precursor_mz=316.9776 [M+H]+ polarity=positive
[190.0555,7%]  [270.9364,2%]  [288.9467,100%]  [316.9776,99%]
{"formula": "C10H9IN2O2", "precursor_ion": "C10H10IN2O2+", "fragments": "288.9467 C8H6IN2O2+", "groups": "ester; pyridine; imidazole", "name": "ethyl 3-iodoimidazo[1,2-a]pyridine-8-carboxylate", "smiles": "O(CC)C(=O)c1cccn2c(I)cnc12", "instrument": "Orbitrap ID-X", "collision_energy": "20% (normalized)"}
